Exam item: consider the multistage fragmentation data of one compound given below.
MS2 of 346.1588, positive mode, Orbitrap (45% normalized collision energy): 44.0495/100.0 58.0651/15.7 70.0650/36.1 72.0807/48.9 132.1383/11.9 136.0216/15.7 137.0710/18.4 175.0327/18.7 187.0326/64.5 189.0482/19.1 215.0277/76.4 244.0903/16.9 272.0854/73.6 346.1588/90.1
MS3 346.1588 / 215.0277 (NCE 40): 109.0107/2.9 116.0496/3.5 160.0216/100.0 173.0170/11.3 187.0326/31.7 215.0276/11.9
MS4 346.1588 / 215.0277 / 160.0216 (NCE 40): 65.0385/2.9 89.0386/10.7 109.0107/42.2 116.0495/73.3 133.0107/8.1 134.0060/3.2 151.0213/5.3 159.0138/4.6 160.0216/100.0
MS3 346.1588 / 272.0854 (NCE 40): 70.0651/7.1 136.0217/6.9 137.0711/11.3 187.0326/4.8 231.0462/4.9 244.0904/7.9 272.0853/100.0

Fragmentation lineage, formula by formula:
C18H24N3O2S+, minus C7H17NO gives C11H7N2OS+, minus C2HNO gives C9H6NS+
C18H24N3O2S+, minus C4H10O gives C14H14N3OS+
1. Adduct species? [M+H]+
2. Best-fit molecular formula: C18H23N3O2S
3. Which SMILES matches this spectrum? c1ccc2sc(C3=C(N)N(CCCOCCCC)CC3=O)nc2c1
4. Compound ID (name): (Chimeric precursor selection)
